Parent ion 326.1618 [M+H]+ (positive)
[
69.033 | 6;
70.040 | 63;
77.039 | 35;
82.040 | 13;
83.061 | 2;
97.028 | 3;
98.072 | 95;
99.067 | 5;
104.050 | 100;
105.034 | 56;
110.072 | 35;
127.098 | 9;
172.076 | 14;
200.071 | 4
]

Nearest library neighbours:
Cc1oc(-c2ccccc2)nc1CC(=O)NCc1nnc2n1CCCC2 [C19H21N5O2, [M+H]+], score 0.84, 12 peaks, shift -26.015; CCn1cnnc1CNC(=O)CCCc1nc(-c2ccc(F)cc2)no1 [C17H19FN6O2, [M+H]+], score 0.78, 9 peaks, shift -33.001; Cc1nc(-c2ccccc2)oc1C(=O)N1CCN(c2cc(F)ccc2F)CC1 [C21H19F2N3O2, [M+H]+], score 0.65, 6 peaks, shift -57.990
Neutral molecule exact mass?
325.1539
Give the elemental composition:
C17H19N5O2
What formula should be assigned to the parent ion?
C17H20N5O2+
Annotate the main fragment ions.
172.076 C11H10NO+; 127.098 C5H11N4+; 110.072 C5H8N3+; 99.067 C3H7N4+; 98.072 C4H8N3+; 82.040 C3H4N3+; 77.039 C6H5+; 70.040 C2H4N3+
Structurally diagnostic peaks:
77.039 = phenyl
Proposed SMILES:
C(C(=O)NCc1nncn1CC)c1nc(-c2ccccc2)oc1C
Instrument:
Bruker timsTOF Pro 2
Energy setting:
60 eV
CCS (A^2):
176.9
